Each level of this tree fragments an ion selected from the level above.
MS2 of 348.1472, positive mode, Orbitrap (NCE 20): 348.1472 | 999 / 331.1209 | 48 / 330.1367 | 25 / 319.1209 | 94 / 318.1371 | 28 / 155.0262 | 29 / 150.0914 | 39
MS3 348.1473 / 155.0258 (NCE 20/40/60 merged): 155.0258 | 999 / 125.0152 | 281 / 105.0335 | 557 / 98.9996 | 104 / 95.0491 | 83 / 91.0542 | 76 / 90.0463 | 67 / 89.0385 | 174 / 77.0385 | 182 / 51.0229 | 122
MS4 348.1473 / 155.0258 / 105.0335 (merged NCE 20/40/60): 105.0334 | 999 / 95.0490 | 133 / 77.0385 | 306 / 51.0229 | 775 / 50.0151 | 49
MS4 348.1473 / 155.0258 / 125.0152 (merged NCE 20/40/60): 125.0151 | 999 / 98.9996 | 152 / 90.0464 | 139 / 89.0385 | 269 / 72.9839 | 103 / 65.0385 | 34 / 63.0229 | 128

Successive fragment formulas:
C18H23ClN3O2+, minus C10H15N3O gives C8H8ClO+, minus CH3Cl gives C7H5O+
C18H23ClN3O2+, minus C10H15N3O gives C8H8ClO+, minus CH2O gives C7H6Cl+
Adduct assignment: [M+H]+. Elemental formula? C18H22ClN3O2. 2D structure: COc1cccc(Cn2cnc3c2CCNC32CCOCC2)c1Cl.
